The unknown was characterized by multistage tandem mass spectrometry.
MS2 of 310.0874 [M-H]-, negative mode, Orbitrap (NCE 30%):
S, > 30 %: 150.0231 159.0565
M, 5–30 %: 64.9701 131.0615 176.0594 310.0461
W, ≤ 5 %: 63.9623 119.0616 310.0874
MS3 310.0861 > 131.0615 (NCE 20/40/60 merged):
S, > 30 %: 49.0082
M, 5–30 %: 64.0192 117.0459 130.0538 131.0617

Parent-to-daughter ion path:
C13H16N3O4S- -(C5H9NO4S)-> C8H7N2-
1. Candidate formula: C13H17N3O4S
2. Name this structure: 4-{[5-(3,4-DIMETHYL-1H-PYRAZOL-5-YL)FURAN-2-YL]SULFONYL}MORPHOLINE
3. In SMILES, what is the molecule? Cc1[nH]nc(-c2ccc(S(=O)(=O)N3CCOCC3)o2)c1C
